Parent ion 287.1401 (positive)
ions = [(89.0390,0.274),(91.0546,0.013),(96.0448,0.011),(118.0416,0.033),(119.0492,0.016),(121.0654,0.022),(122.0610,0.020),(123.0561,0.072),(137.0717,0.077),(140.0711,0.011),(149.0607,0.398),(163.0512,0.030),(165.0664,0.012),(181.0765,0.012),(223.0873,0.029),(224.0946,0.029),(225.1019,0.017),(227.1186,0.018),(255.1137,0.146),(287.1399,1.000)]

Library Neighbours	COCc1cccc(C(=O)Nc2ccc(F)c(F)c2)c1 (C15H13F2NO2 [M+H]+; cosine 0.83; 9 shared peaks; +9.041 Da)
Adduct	[M+H]+
Neutral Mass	286.1317
Candidate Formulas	C10H24Cl2N4O (+0.4 ppm), C16H18N2O3 (+3.8 ppm), C8H23ClN6OS (-5.0 ppm), C9H15FN8O2 (+9.2 ppm); 31 CHNOPSFCl formulas within 10 ppm
Formula	C16H18N2O3
Fragments	255.1137 C15H15N2O2+; 149.0607 C9H9O2+; 137.0717 C7H9N2O+; 123.0561 C6H7N2O+; 89.0390 C7H5+
Groups	amide; methoxy; benzene ring; pyridine
Smiles	COCc1ccc(C(=O)Nc2ccc(OC)nc2C)cc1
Instrument	Bruker timsTOF Pro 2
Collision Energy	stepped 20/40/60 eV
